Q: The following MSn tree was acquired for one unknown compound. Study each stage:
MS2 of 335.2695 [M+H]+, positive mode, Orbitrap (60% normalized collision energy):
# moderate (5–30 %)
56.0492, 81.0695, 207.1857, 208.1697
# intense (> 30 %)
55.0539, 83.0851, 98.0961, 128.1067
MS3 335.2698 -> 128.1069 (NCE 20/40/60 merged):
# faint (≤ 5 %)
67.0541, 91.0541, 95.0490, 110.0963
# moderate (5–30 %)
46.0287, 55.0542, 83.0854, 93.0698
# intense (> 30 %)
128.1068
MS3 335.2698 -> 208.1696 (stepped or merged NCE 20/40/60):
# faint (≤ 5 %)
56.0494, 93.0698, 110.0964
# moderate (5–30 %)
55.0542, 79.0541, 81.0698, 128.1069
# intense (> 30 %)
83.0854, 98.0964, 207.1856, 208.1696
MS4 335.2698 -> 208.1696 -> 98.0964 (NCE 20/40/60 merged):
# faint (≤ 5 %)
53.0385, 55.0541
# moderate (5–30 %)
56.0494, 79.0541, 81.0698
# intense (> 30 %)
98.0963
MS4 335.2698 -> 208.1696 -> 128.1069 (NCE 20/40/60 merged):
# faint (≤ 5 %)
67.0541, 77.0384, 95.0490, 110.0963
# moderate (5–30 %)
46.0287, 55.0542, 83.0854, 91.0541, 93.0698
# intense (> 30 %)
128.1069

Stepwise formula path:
C20H35N2O2+ -(C13H21NO)-> C7H14NO+
C20H35N2O2+ -(C7H13NO)-> C13H22NO+ -(C7H10O)-> C6H12N+
C20H35N2O2+ -(C7H13NO)-> C13H22NO+ -(C6H8)-> C7H14NO+
Formula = C20H34N2O2
Smiles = O=C(NC1CCCCC1NC(=O)C1CCCCC1)C1CCCCC1
Name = N-{2-[(cyclohexylcarbonyl)amino]cyclohexyl}cyclohexanecarboxamide
